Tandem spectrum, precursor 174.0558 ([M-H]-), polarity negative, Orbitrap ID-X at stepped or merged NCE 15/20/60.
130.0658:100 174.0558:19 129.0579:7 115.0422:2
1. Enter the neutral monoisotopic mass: 175.0633
2. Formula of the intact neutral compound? C10H9NO2
3. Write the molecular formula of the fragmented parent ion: C10H8NO2-
4. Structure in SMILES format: Cc1ccc2[nH]c(C(=O)O)cc2c1
5. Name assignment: 5-Methyl-1H-indole-2-carboxylic acid
